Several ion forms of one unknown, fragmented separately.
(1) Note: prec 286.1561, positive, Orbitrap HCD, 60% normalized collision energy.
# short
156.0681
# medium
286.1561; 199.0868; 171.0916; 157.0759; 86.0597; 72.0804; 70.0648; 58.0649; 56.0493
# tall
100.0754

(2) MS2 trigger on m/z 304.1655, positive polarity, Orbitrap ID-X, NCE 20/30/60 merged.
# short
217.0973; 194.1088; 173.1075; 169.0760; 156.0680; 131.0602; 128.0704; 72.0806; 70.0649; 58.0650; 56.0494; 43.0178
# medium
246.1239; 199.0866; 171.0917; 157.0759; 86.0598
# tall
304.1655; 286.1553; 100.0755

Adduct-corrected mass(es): 303.1594 from 286.1561 as [M+H-H2O]+, 303.1582 from 304.1655 as [M+H]+.
Question: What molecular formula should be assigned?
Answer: C16H21N3O3
Question: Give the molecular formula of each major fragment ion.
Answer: from the [M+H-H2O]+ precursor, 171.0916 C11H11N2+, 157.0759 C10H9N2+, 100.0754 C5H10NO+, 86.0597 C4H8NO+, 70.0648 C4H8N+
Question: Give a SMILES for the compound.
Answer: CCC(O)c1nc2ccccc2n1CC(=O)N1CCOCC1
